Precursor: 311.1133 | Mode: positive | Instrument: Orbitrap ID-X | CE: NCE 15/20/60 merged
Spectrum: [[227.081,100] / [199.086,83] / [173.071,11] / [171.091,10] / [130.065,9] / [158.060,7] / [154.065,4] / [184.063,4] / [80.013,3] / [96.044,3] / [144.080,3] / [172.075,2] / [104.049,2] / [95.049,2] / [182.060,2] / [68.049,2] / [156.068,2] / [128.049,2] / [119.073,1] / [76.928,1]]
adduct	[M+H]+
formula	C16H14N4O3
smiles	CC(C(=O)Nc1ccon1)n1nc(-c2ccccc2)ccc1=O
